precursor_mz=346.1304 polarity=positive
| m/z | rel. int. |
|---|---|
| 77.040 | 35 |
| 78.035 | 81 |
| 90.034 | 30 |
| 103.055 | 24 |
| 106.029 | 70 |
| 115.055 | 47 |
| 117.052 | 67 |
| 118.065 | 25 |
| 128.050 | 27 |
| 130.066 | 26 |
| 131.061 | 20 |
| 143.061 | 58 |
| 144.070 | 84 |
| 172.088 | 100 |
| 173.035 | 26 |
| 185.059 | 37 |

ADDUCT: [M+H]+
FORMULA: C19H15N5O2
SMILES: c1cccc(-c2cc(N(C)C(=O)c3cc(-c4cccnc4)on3)n[nH]2)c1
INSTRUMENT: Bruker timsTOF Pro 2
COLLISION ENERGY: 60 eV
CCS: 188.2
